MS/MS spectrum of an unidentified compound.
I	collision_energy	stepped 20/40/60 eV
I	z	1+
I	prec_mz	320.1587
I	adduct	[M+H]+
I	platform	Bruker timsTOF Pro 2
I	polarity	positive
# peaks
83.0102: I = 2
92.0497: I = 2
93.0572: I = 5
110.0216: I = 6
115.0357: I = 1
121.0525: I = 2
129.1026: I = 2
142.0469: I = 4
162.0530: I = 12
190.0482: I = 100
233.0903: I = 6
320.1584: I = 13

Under [M+H]+, neutral M equals 320.1587 - 1.0073 = 319.1514 Da.
Accurate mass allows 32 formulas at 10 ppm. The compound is C14H20F3N3O2 (+2.1 ppm, 5 rings plus double bonds).
Going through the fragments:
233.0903 C10H12F3N2O+, loss of C4H9NO
190.0482 C8H7F3NO+, loss of C6H14N2O
162.0530 C7H7F3N+, loss of C7H14N2O2
93.0572 C6H7N+, loss of C8H14F3N2O2
For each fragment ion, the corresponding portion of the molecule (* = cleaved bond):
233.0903 *CN(C)Cc1ccc(OCC(F)(F)F)nc1
190.0482 *Cc1ccc(OCC(F)(F)F)nc1
93.0572 *Cc1ccc(*)nc1
Annotation: CC(C)NC(=O)CN(C)Cc1ccc(OCC(F)(F)F)nc1, C14H20F3N3O2
